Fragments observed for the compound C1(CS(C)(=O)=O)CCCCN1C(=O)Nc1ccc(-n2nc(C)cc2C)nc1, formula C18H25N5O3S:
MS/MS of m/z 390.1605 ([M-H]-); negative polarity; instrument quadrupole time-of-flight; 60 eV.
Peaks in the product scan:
187.0989 60
172.0752 100
157.0523 5
146.0717 15
132.0566 21
131.0484 9
118.0400 3
107.0492 11
93.0013 3
80.0514 3
78.9863 16
63.9635 8
